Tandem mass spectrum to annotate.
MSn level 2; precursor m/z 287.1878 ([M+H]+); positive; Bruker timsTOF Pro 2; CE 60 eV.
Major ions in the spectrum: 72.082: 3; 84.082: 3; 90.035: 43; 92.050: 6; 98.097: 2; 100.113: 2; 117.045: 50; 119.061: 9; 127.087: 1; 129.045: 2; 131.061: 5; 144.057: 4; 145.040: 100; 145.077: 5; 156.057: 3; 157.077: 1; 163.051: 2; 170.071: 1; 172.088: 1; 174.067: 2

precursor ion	C16H23N4O+
fragments	145.040 C8H5N2O+, 119.061 C7H7N2+, 117.045 C7H5N2+
formula	C16H22N4O
rdbe	8
groups	amide, tertiary amine, benzene ring, imidazole
smiles	CCCN1CCCN(C(=O)c2nc3ccccc3[nH]2)CC1
